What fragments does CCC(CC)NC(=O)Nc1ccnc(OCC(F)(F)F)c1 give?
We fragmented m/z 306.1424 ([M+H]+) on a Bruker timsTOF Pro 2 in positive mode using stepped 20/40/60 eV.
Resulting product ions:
82.0527 14 (C4H6N2+) | 93.0449 25 (C5H5N2+) | 110.0478 16 (C5H6N2O+) | 148.1128 4 | 173.0528 6 | 193.0592 100 (C7H8F3N2O+) | 219.0384 9 (C8H6F3N2O2+) | 306.1430 15 (C13H19F3N3O2+)
